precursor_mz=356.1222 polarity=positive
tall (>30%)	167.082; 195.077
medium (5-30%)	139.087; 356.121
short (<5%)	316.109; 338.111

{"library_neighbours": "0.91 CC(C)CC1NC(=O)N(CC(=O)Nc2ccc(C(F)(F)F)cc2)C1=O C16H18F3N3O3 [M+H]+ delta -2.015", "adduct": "[M+H]+", "neutral_mass": "355.1144", "candidate_formulas": "C10H22Cl2F3N5O (-1.2 ppm), C16H16F3N3O3 (+1.5 ppm), C9H13F4N9O2 (+5.9 ppm); 89 CHNOPSFCl formulas within 10 ppm", "formula": "C16H16F3N3O3", "smiles": "O=C(CN1C(=O)NC2(CCCC2)C1=O)Nc1ccccc1C(F)(F)F", "instrument": "Bruker timsTOF Pro 2", "collision_energy": "20 eV", "ccs": "176.7"}
